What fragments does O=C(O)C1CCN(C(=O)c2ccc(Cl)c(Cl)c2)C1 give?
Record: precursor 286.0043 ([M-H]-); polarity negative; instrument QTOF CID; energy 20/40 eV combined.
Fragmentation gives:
strong (>30%): 144.9623 [C6H3Cl2-] 242.0151 [C11H10Cl2NO-] 286.0049 [C12H10Cl2NO3-]
medium (5-30%): 187.9672 [C7H4Cl2NO-]
Ion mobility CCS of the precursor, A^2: 165.6
